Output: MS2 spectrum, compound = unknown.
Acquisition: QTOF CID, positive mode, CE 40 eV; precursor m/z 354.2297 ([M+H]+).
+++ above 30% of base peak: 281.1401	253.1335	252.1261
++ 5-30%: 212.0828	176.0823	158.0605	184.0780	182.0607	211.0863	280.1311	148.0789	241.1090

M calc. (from [M+H]+): 354.2297 - 1.0073 = 353.2224 Da
Candidate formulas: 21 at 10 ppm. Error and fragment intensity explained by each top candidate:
C12H29ClFN9 +1.6 ppm, 91%
C20H27N5O +2.4 ppm, 98%
C12H31N7O3S +4.3 ppm, 79%
C19H31NO5 +6.2 ppm, 81%
C17H33F2NO2S +6.8 ppm, 79%
C20H27N5O is favoured by the fragmentation data (+2.4 ppm; RDBE 10).
Top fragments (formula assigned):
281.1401 C16H17N4O+, loss of diethylamine (C4H11N)
280.1311 C16H16N4O+, loss of C4H12N
252.1261 C14H14N5+, loss of C6H14O
241.1090 C13H13N4O+, loss of C7H15N
212.0828 C12H10N3O+, loss of C8H18N2
176.0823 C9H10N3O+, loss of C11H18N2
158.0605 C10H8NO+, loss of C10H20N4
Explained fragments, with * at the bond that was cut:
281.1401 *Cc1cccc(NC(=O)c2ccc(N3CCCC3)nn2)c1
280.1311 *Cc1cccc(NC(=O)c2ccc(N3CCCC3)nn2)c1
212.0828 *Cc1cccc(NC(=O)c2ccc(*)nn2)c1
176.0823 *C(=O)c1ccc(N2CCCC2)nn1
Match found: C20H27N5O / CCN(CC)Cc1cccc(NC(=O)c2ccc(N3CCCC3)nn2)c1
